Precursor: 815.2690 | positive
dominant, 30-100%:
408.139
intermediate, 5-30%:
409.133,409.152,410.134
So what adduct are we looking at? [2M+H]+
What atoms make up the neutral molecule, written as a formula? C22H21N3O3S
Instrument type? Bruker timsTOF Pro 2
CE: 20 eV
Collision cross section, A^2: 270.3
